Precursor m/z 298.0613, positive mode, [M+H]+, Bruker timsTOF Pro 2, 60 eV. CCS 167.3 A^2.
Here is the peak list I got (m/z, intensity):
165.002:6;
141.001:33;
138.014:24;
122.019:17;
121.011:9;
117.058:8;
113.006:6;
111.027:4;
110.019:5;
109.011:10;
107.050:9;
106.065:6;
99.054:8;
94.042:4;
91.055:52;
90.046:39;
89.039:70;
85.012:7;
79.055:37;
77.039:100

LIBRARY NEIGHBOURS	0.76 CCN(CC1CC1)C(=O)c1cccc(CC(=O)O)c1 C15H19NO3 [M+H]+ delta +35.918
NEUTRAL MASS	297.0532
CANDIDATE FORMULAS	C15H11ClF3N (+2.7 ppm), C10H11N5O4S (+2.9 ppm), C9H14Cl2FN5O (-6.5 ppm), C14H13ClFNO3 (-9.3 ppm); 49 CHNOPSFCl formulas within 10 ppm
FORMULA	C10H11N5O4S
SMILES	Cn1nnc(NS(=O)(=O)c2ccc(CC(=O)O)cc2)n1
